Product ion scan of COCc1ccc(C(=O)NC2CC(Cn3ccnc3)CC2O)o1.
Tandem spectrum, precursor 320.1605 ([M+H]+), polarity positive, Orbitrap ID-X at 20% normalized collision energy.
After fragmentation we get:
69.0444 139 C3H5N2+
81.0332 22 C5H5O+
96.0804 35 C6H10N+
97.0644 60 C6H9O+
124.0389 44 C6H6NO2+
139.0387 113 C7H7O3+
156.0651 92 C7H10NO3+
234.1123 170 C13H16NO3+
252.1228 410 C13H18NO4+
288.1342 850 C15H18N3O3+
320.1604 999 C16H22N3O4+
